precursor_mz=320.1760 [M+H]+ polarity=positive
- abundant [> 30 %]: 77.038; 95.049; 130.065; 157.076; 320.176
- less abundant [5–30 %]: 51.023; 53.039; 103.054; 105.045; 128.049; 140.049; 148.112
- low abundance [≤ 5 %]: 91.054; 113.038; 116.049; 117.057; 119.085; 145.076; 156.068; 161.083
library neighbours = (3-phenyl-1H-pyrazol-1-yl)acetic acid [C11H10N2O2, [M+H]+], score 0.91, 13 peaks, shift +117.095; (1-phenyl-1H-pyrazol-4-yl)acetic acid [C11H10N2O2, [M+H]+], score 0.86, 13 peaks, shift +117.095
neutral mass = 319.1685
candidate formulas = C20H21N3O (+0.8 ppm), C14H26ClF4N (-0.8 ppm), C8H24F2N7O2P (-3.1 ppm), C18H26NO2P (-4.4 ppm), C19H26ClNO (-4.9 ppm); 13 CHNOPSFCl formulas within 5 ppm
formula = C20H21N3O
fragments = 157.076 C10H9N2+; 148.112 C10H14N+; 140.049 C10H6N+; 130.065 C9H8N+; 128.049 C9H6N+; 117.057 C8H7N+; 103.054 C8H7+; 77.038 C6H5+
rdbe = 12
smiles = Cc1cc(C)c(NC(=O)Cn2ccc(-c3ccccc3)n2)c(C)c1
name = N-mesityl-2-(3-phenyl-1H-pyrazol-1-yl)acetamide
instrument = Orbitrap ID-X, MSn scans merged into one pseudo-MS2
collision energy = NCE 20/30/40/60 merged
